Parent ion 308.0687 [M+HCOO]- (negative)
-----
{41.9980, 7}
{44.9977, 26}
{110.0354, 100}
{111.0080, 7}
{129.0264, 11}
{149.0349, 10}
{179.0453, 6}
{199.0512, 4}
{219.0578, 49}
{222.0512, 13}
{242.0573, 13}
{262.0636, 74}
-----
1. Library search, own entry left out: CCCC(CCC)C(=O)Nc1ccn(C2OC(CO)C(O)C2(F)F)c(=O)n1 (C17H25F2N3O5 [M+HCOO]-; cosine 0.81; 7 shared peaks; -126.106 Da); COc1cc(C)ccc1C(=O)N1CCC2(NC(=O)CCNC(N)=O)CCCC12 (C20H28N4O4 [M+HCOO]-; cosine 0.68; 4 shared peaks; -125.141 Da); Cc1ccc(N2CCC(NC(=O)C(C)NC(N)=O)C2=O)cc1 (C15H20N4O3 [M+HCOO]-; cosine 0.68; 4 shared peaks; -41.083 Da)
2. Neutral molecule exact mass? 263.0718
3. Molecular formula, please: C9H11F2N3O4
4. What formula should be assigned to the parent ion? C10H12F2N3O6-
5. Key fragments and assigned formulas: 262.0636 C9H10F2N3O4-, 219.0578 C8H9F2N2O3-, 110.0354 C4H4N3O-
6. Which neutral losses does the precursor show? CH2O2 (formic acid from the adduct) to 262.0636
7. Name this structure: gemcitabine
8. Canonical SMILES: Nc1ccn(C2OC(CO)C(O)C2(F)F)c(=O)n1
9. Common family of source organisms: Trichocomaceae
10. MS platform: Orbitrap ID-X
11. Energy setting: NCE 20
